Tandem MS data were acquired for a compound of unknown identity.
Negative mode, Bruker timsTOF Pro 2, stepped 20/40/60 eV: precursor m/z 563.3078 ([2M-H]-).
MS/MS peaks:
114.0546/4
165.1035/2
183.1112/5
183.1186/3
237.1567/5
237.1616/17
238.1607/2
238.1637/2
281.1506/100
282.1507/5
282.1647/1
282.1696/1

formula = C14H22N2O4
smiles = CC(C)C(C(=O)N1CCC(C(=O)O)C1)N1CCCC1=O
